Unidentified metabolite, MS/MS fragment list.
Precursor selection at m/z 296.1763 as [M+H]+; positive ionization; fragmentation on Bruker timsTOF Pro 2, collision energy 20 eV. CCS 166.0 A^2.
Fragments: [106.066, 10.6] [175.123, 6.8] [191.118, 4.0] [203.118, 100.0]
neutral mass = 295.1685
formula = C18H21N3O
smiles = CN(CCc1ccncc1)C1CCN(c2ccccc2)C1=O
name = 3-{methyl[2-(pyridin-4-yl)ethyl]amino}-1-phenylpyrrolidin-2-one
